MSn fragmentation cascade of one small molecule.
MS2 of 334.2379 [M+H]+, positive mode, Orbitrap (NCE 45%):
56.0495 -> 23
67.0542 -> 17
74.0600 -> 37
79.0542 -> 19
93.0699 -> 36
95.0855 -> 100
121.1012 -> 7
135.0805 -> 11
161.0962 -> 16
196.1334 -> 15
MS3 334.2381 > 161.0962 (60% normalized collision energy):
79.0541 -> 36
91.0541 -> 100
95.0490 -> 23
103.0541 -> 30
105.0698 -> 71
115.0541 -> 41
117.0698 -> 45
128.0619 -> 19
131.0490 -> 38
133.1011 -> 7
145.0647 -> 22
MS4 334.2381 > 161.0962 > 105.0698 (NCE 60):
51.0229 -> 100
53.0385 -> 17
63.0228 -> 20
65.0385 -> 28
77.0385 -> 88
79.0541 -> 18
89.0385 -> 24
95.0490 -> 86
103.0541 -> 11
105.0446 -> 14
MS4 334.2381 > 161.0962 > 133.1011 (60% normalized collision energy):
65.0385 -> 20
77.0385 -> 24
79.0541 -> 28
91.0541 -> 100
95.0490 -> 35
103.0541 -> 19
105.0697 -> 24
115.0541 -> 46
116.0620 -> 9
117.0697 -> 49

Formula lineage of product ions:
C20H32NO3+ -(C9H19NO2)-> C11H13O+ -(C3H4O)-> C8H9+
C20H32NO3+ -(C9H19NO2)-> C11H13O+ -(CO)-> C10H13+
Question: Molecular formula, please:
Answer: C20H31NO3
Question: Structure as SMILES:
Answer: Cc1cccc(C)c1OCC(O)CNC1CCCC12CCOCC2
